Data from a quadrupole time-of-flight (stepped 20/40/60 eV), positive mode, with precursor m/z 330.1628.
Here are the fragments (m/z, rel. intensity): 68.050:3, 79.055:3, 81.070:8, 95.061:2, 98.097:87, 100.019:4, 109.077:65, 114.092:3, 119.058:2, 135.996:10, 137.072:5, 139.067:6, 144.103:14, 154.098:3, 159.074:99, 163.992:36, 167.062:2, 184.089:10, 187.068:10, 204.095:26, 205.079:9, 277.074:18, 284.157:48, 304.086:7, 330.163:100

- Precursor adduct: [M+H]+
- Molecular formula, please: C15H21F2N3O3
- Molecular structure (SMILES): Cc1nn(C(F)F)c(C)c1CC(=O)NC1(C(=O)O)CCCCC1
